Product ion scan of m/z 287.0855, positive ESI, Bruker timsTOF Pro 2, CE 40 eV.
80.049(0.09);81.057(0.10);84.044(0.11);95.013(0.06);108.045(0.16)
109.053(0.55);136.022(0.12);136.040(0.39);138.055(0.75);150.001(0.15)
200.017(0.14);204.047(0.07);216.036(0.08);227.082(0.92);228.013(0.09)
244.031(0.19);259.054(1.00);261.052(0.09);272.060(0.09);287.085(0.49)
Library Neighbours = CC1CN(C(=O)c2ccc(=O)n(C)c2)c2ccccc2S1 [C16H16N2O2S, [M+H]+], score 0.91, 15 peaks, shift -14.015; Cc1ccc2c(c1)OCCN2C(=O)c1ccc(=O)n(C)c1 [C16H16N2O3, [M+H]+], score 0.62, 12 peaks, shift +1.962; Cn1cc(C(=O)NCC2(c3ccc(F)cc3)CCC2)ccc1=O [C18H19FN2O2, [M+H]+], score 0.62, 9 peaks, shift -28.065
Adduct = [M+H]+
Formula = C15H14N2O2S
Precursor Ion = C15H15N2O2S+
Rdbe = 10
Smiles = Cn1cc(C(=O)N2CCSc3ccccc32)ccc1=O
